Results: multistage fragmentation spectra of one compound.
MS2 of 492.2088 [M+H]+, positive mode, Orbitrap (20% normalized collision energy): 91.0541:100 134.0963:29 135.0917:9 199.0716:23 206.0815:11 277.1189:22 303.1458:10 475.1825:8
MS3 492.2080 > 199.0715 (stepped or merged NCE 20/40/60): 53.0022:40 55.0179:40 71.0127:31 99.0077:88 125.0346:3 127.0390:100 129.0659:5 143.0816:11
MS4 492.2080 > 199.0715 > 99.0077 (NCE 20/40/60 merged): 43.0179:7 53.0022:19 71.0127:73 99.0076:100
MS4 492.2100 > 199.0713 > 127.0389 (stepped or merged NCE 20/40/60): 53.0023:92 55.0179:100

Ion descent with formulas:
C22H30N5O8+ -(C14H19N3O4)-> C8H11N2O4+ -(C4H8N2O)-> C4H3O3+
C22H30N5O8+ -(C14H19N3O4)-> C8H11N2O4+ -(C2H4N2O)-> C6H7O3+
Deduce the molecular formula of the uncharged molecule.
C22H29N5O8
Can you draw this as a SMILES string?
CCOC(=O)C=CC(=O)N(CC(N)=O)NC(=O)C(C)NC(=O)C(C)NC(=O)OCc1ccccc1
